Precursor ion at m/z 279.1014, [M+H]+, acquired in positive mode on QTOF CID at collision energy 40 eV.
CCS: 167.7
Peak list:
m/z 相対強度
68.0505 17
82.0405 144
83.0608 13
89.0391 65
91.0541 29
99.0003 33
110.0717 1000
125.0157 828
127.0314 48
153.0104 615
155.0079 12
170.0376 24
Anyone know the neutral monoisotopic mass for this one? 278.0934. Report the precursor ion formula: C13H16ClN4O+. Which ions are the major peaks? 153.0104 C8H6ClO+; 127.0314 C7H8Cl+; 125.0157 C7H6Cl+; 110.0717 C5H8N3+; 89.0391 C7H5+. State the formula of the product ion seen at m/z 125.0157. C7H6Cl+. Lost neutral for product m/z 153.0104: C5H10N4. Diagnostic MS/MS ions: 125.0157 = chlorobenzyl. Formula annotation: C13H15ClN4O. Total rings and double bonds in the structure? 8. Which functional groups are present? amide; benzene ring; aryl chloride. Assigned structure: Cc1ccc(Cl)cc1C(=O)NC(C)(C)c1nnc[nH]1.
